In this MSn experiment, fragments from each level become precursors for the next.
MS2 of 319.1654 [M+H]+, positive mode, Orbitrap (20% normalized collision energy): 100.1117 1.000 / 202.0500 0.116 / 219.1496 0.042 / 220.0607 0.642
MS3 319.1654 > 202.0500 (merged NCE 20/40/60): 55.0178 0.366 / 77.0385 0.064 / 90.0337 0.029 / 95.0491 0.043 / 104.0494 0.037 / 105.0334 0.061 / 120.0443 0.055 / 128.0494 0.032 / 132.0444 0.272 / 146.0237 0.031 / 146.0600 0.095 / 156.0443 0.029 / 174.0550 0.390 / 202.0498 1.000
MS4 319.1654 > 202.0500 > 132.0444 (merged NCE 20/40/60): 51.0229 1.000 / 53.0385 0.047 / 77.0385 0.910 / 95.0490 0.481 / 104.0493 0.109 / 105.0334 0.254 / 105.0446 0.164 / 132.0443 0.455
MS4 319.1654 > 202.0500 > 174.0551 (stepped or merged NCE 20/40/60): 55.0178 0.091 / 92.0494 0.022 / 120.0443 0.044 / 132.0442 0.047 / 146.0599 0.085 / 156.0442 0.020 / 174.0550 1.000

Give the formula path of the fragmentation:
C17H23N2O4+ -(C6H15NO)-> C11H8NO3+ -(C3H2O2)-> C8H6NO+
C17H23N2O4+ -(C6H15NO)-> C11H8NO3+ -(CO)-> C10H8NO2+
Top-ranked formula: C17H22N2O4
Give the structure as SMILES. c1ccc(C(=O)N2CCCCCC2)c(NC(=O)CCC(=O)O)c1
What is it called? 4-[2-(1-azepanylcarbonyl)anilino]-4-oxobutanoic acid
